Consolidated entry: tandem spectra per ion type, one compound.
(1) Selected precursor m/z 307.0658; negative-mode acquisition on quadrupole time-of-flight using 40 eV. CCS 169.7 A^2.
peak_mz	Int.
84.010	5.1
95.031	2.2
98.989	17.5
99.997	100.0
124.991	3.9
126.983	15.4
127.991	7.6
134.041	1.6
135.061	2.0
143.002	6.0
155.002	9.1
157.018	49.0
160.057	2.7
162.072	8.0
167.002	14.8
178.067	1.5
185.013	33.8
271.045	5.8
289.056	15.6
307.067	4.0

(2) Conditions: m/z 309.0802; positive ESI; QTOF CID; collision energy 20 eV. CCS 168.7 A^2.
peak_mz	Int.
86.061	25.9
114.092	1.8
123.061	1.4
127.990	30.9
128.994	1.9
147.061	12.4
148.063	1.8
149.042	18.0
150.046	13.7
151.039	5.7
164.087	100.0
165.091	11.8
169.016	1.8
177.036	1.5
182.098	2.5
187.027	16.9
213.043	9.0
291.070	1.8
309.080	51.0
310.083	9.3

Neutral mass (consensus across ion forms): 308.0731 from 307.0658 as [M-H]-, 308.0729 from 309.0802 as [M+H]+
Question: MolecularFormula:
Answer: C15H14ClFN2O2
Question: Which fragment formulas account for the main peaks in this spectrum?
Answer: from the [M-H]- precursor, 289.056 C15H11ClFN2O-; 185.013 C7H6ClN2O2-; 167.002 C7H4ClN2O-; 157.018 C6H6ClN2O-; 126.983 C5H2ClNO-
Question: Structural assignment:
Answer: O=C(c1cc(Cl)c[nH]1)N1CC(O)CC1c1ccc(F)cc1
Question: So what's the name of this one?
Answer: 1-(4-chloro-1H-pyrrole-2-carbonyl)-5-(4-fluorophenyl)pyrrolidin-3-ol
